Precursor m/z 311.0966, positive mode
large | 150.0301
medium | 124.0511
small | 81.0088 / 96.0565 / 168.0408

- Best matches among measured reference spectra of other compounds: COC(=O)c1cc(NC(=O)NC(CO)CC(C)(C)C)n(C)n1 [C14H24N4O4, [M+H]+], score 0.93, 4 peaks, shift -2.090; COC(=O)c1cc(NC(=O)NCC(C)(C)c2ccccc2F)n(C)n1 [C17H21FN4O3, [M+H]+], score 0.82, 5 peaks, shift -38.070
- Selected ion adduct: [M+H]+
- Formulas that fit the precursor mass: C12H17ClF2N2O3 (-0.8 ppm), C10H13F3N4O4 (+1.4 ppm), C6H18ClF2N6O2P (+2.5 ppm), C8H18N6O3S2 (+3.7 ppm); 57 CHNOPSFCl formulas within 10 ppm
- Formula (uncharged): C10H13F3N4O4
- Enter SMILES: COC(=O)c1cc(NC(=O)NCC(O)C(F)(F)F)n(C)n1
- Instrument: Bruker timsTOF Pro 2
- Collision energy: 40 eV
- CCS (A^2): 167.1
